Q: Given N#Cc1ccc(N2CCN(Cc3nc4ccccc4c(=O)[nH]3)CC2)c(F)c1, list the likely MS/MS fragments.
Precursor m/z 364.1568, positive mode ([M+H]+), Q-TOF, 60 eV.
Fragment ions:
147.036: 100 C8H4FN2+
175.067: 26 C10H8FN2+
203.086: 21
70.065: 17 C4H8N+
188.063: 9 C10H7FN3+
163.067: 6 C9H8FN2+
120.025: 6 C7H3FN+
134.040: 5 C8H5FN+
149.053: 4 C8H6FN2+
160.043: 4 C9H5FN2+
202.078: 3 C11H9FN3+
155.036: 3
